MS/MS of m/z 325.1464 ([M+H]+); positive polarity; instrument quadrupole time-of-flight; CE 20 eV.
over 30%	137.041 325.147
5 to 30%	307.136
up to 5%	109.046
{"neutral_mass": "324.1386", "candidate_formulas": "C18H17FN4O (+1.5 ppm), C11H14F2N10 (+6.3 ppm), C15H23F3O2S (+6.3 ppm); 46 CHNOPSFCl formulas within 10 ppm", "formula": "C18H17FN4O", "fragments": "307.136 C18H16FN4+; 137.041 C8H6FO+", "groups": "amide, benzene ring, aryl fluoride", "smiles": "c1(CC)n[nH]c(-c2ccccc2NC(=O)c2ccc(C)c(F)c2)n1"}
